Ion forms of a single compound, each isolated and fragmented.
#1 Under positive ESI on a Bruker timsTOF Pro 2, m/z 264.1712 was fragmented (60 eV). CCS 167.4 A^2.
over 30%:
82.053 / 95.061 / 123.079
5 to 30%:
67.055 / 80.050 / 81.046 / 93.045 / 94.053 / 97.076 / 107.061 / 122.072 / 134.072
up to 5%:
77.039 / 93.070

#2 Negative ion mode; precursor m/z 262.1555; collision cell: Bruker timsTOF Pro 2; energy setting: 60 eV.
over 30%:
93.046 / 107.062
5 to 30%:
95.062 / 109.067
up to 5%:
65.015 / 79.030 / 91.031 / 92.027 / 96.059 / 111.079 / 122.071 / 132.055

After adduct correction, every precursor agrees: 263.1639 from 264.1712 as [M+H]+, 263.1628 from 262.1555 as [M-H]-.
Formula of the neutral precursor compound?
C14H21N3O2
Assign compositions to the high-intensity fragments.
from the [M+H]+ precursor, 123.079 C8H11O+; 107.061 C6H7N2+; 95.061 C5H7N2+; 81.046 C4H5N2+; 80.050 C5H6N+
Structure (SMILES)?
Cc1nccc(CNC(=O)C(O)C2CCCCC2)n1
